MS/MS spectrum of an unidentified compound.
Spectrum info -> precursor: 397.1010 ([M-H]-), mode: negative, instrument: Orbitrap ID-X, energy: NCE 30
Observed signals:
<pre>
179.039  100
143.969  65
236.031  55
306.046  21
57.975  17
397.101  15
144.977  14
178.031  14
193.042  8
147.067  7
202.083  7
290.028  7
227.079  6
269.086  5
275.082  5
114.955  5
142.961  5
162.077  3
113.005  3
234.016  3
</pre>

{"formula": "C17H18N8S2", "smiles": "Cc1cc(C)n2nc(SCc3nnc(SCc4ccccc4)n3N)nc2n1"}
